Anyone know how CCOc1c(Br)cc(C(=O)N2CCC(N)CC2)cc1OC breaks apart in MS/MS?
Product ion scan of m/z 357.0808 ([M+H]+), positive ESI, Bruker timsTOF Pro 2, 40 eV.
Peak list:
94.0418:32; 172.9607:41; 200.9552:123; 228.9502:1000; 256.9812:76
Ion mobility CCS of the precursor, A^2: 178.0
